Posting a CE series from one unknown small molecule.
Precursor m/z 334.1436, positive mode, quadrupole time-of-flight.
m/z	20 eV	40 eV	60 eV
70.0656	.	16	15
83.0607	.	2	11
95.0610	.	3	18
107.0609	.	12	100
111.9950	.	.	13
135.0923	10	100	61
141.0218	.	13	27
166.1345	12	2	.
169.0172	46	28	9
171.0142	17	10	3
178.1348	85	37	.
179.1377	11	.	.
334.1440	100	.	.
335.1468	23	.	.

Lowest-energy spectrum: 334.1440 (C16H21ClN5O+) on top. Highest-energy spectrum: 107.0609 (C6H7N2+) on top.
adduct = [M+H]+
formula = C16H20ClN5O
smiles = c1(Cl)ccc(NC(=O)CN2CCC(c3cnn(C)c3)CC2)nc1
